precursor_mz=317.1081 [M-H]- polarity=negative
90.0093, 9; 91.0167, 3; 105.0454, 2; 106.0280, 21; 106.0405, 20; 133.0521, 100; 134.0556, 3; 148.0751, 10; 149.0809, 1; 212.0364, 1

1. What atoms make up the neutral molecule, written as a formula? C15H18N4O2S
2. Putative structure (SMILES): Cc1cccc(CS(=O)(=O)Nc2nn(C(C)C)cc2C#N)c1
3. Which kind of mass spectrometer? Bruker timsTOF Pro 2
4. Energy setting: 40 eV
5. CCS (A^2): 178.2
